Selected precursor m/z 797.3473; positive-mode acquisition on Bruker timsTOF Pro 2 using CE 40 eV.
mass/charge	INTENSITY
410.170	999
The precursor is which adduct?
[2M+Na]+
Which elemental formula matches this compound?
C20H25N3O5
